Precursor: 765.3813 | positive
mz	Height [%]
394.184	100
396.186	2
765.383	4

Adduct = [2M+Na]+
Formula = C19H25N5O3
Instrument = Bruker timsTOF Pro 2
Collision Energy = 20 eV
Ccs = 267.8
